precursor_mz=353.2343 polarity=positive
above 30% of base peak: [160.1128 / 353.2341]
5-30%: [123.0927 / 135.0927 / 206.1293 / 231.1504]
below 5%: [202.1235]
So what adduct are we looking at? [M+H]+
Anyone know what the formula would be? C21H28N4O
Which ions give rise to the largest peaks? 231.1504 C14H19N2O+, 206.1293 C11H16N3O+, 160.1128 C11H14N+, 135.0927 C8H11N2+, 123.0927 C7H11N2+
DBE: 10
What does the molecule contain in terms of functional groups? amide; aniline nitrogen; benzene ring; pyridine
What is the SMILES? CC1CCc2ccccc2N1CCC(=O)NCc1cccnc1N(C)C
Instrument: Bruker timsTOF Pro 2
Energy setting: 20 eV
Collision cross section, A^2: 181.8
